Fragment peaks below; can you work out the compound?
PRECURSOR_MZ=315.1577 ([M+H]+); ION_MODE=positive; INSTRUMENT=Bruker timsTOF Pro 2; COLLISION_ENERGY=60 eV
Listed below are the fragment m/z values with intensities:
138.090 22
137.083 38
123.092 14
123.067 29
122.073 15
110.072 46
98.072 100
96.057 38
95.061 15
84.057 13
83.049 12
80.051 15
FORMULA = C15H18N6O2
SMILES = N#Cc1c(NC(=O)CN2CCn3c(C)nnc3C2)oc(C)c1C
